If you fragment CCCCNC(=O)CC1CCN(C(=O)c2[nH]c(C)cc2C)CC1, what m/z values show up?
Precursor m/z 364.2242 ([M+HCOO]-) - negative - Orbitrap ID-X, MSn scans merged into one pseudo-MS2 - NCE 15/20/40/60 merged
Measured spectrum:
m/e	Int.	annotation
41.9984	25	CNO-
44.9976	100
68.0505	3	C4H6N-
94.0662	20	C6H8N-
114.0924	5	C6H12NO-
119.0615	7	C7H7N2-
124.0768	3	C7H10NO-
137.0720	96	C7H9N2O-
168.1395	9	C10H18NO-
197.1658	52	C11H21N2O-
318.2186	74	C18H28N3O2-
364.2244	3
